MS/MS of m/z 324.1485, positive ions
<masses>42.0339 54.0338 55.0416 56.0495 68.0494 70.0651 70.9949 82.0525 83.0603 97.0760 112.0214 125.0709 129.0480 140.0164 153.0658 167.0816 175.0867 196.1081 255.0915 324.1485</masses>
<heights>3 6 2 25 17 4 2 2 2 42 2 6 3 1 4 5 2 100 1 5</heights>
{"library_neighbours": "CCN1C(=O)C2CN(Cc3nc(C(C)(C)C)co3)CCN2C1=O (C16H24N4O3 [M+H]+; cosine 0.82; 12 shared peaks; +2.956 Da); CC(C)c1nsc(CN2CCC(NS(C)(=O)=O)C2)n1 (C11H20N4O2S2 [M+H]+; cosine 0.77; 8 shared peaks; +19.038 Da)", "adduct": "[M+H]+", "formula": "C14H21N5O2S", "fragments": "196.1081 C9H14N3O2+, 97.0760 C5H9N2+, 56.0495 C3H6N+", "groups": "imide, tertiary amine, urea, piperazine", "smiles": "CCN1C(=O)C2CN(Cc3nc(C(C)C)ns3)CCN2C1=O", "instrument": "Orbitrap ID-X, MSn scans merged into one pseudo-MS2", "collision_energy": "merged NCE 20/30/40/60"}
